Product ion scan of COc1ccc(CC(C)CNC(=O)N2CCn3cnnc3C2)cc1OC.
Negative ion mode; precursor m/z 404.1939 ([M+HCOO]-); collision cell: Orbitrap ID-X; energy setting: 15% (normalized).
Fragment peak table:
44.9977 100
123.0670 34
358.1883 82
404.1941 3
